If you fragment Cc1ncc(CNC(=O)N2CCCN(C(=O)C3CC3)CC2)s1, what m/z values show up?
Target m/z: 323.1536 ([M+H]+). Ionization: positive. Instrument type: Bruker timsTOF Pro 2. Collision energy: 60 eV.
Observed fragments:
mz,intensity
112.022,100
101.108,32
155.028,27
127.087,20
70.996,18
84.081,10
100.022,6
99.092,5
99.056,3
69.034,3
126.092,2
Ion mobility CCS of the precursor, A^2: 167.5
